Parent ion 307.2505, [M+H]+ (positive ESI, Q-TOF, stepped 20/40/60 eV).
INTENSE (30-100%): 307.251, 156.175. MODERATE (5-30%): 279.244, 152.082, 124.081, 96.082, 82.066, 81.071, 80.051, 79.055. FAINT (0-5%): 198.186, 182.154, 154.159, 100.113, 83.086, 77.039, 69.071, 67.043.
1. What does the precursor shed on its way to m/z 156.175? C7H9N3O
2. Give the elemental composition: C17H30N4O
3. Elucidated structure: CC(C)(C)C1CCCN(C(=O)CCCCc2c[nH]nn2)CC1
